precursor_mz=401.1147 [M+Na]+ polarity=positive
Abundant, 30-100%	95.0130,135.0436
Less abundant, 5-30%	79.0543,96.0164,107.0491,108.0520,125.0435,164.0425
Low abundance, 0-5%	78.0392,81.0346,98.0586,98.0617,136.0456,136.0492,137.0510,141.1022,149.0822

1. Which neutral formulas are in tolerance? C18H22N2O5S (+1.4 ppm), C13H17F3N6O4 (-2.3 ppm), C16H24FO7P (+2.9 ppm); 131 CHNOPSFCl formulas within 10 ppm
2. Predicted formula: C18H22N2O5S
3. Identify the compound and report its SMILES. CS(=O)(=O)c1cccc(NC(=O)CCN2C(=O)C3CCCCC3C2=O)c1
4. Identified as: 3-(1,3-dioxo-octahydro-1H-isoindol-2-yl)-N-(3-methanesulfonylphenyl)propanamide
5. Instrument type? Bruker timsTOF Pro 2
6. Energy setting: 60 eV
7. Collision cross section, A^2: 186.0
